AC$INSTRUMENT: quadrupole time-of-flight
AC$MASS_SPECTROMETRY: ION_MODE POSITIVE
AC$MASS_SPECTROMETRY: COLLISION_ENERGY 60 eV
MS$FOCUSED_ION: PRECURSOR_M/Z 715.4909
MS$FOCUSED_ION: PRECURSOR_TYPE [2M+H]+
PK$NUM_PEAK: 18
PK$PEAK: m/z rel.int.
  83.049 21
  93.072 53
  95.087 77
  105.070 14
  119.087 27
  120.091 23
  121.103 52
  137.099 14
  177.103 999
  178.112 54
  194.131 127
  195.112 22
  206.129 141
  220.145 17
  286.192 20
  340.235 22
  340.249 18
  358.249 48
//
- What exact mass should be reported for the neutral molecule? 357.2416
- What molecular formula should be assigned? C21H31N3O2
- Best-matching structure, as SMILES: O=C(c1cc(C2CCCCC2)n[nH]1)N1CC2(CCC2)C1C1CCOCC1
